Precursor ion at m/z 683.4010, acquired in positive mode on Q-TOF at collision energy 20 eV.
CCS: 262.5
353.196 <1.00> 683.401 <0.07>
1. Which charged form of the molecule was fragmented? [2M+Na]+
2. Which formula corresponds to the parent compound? C18H26N4O2
